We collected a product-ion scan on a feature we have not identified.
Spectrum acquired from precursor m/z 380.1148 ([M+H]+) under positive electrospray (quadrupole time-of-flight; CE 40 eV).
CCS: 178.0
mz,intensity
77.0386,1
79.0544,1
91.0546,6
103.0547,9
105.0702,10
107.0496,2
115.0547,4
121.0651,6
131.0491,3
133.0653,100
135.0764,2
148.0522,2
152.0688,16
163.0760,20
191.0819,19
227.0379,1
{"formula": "C16H20F3NO4S", "smiles": "COC(=O)CCc1ccc(S(=O)(=O)N2CCCC(C(F)(F)F)C2)cc1"}
